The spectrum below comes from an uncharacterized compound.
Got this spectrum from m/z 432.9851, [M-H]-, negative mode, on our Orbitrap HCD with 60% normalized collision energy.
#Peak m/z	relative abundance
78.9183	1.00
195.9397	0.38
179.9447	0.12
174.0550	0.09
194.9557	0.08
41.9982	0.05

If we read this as [M-H]-, the neutral should be 432.9851 + 1.0073 = 433.9924 Da.
The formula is C18H15BrN2O4S (-2.8 ppm, RDBE 12).
Consistent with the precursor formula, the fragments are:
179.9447 C7H3BrN-, loss of C11H11NO4S
174.0550 C10H8NO2-, loss of C8H6BrNO2S
78.9183 Br-, loss of C18H14N2O4S; bromide
41.9982 CNO-, loss of C17H14BrNO3S; cyanate
Assigned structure COc1cccc(C2(C(=O)NS(=O)(=O)c3cc(Br)cc(C#N)c3)CC2)c1; molecular formula C18H15BrN2O4S.
